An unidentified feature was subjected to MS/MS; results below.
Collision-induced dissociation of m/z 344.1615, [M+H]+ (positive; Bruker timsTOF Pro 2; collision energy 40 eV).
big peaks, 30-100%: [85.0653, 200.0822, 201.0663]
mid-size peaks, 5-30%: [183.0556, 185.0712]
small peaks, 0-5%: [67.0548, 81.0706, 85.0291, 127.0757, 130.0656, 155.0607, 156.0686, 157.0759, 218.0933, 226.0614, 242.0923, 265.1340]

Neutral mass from [M+H]+: 344.1615 - 1.0073 = 343.1542 Da.
Of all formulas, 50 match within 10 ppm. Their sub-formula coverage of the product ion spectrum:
C16H26NO5P -1.9 ppm, 100%
C17H26ClNO4 -2.4 ppm, 99%
C9H23FN7O4P +2.6 ppm, 100%
C18H21N3O4 +3.0 ppm, 100%
C16H18FN7O -4.3 ppm, 99%
Rather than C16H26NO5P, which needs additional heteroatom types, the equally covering C18H21N3O4 is selected (+3.0 ppm, RDBE 10).
Peak-by-peak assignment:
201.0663 C11H9N2O2+, loss of C7H13NO2
200.0822 C11H10N3O+, loss of C7H12O3
185.0712 C11H9N2O+, loss of C7H13NO3
183.0556 C11H7N2O+, loss of C7H15NO3
85.0653 C5H9O+, loss of C13H13N3O3
The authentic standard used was 1-(3-{[2-(oxan-2-yl)acetamido]methyl}phenyl)-1H-pyrazole-3-carboxylic acid, C18H21N3O4, SMILES O=C(CC1CCCCO1)NCc1cccc(-n2ccc(C(=O)O)n2)c1.
